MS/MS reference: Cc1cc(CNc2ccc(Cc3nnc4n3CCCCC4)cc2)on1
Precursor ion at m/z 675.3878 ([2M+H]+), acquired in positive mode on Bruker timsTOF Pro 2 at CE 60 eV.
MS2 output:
[106.066, 33]; [150.104, 101]; [201.104, 80]; [242.153, 155]; [243.164, 39]; [338.199, 999]
Collision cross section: 256.1
